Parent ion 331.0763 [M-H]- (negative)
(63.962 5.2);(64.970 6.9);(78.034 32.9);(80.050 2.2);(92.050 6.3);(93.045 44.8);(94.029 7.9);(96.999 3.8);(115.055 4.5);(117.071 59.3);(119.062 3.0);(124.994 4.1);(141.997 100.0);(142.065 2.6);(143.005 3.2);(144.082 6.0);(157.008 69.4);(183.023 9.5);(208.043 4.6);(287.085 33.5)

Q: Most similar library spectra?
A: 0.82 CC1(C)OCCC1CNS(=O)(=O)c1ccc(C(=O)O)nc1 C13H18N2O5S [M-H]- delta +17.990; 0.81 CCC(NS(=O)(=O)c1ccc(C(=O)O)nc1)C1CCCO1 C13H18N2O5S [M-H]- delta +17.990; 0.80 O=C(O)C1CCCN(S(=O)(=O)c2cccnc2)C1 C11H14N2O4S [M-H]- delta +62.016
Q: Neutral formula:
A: C16H16N2O4S
Q: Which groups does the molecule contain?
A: carboxylic acid; sulfonamide; benzene ring; pyridine
Q: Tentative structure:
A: O=C(O)c1ccc(S(=O)(=O)NCC2CC2c2ccccc2)cn1
Q: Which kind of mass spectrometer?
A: Bruker timsTOF Pro 2
Q: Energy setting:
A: 40 eV
Q: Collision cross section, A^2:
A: 177.6
